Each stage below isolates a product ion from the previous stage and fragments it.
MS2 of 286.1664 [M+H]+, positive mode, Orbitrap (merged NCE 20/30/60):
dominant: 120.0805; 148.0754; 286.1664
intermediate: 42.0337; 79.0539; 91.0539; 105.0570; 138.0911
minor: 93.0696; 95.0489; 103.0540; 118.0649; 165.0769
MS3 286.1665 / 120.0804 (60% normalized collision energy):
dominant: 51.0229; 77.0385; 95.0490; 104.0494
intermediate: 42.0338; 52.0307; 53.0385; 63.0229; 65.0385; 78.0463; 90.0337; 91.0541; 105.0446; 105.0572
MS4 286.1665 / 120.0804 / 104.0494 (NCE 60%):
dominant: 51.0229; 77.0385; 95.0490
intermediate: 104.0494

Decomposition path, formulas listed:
C15H20N5O+, minus C7H10N4O gives C8H10N+, minus CH4 gives C7H6N+
Write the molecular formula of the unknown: C15H19N5O. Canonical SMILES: Cc1nnc(NC(=O)c2cccc(N(C)C)c2)n1C1CC1.
